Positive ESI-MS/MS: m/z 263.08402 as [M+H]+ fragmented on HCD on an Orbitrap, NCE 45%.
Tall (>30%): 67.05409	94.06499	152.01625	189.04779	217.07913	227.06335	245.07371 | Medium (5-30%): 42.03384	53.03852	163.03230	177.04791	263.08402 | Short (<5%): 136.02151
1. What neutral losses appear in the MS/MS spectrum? H2O (water) to 245.07371; C3H6O2 (C3H6O2 (methyl acetate or propionic acid)) to 189.04779
2. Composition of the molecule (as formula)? C13H14N2O2S
3. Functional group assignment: carboxylic acid, aniline nitrogen, benzene ring, piperidine, thiazole
4. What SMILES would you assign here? O=C(O)C1CCCN(c2nc3ccccc3s2)C1
